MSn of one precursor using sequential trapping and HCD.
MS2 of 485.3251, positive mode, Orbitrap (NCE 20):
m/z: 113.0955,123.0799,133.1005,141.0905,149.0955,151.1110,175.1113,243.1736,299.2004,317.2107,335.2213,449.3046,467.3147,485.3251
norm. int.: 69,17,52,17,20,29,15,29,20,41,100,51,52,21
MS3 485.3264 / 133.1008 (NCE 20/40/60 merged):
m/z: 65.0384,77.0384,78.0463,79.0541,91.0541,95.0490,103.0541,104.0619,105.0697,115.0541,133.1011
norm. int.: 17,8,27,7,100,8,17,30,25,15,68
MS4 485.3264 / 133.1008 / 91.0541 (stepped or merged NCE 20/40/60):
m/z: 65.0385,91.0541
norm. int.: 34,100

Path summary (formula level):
C30H45O5+, minus C20H32O5 gives C10H13+, minus C3H6 gives C7H7+
ADDUCT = [M+H-2H2O]+
FORMULA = C30H48O7
NAME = Cucurbitacin IIb
SMILES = C1(O)CC2(C)C3CC=C4C(CC(O)C(O)C4(C)C)C3(C)C(=O)CC2(C)C1C(C)(O)C(=O)CCC(C)(C)O
